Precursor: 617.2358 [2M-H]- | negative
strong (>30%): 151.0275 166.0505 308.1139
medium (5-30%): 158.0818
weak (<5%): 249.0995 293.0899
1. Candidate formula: C15H19NO6
2. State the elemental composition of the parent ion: C30H37N2O12-
3. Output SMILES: COc1ccc(O)c(C(=O)NCC2(C(=O)O)CCOCC2)c1
4. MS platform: Bruker timsTOF Pro 2
5. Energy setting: 60 eV
6. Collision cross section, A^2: 236.9
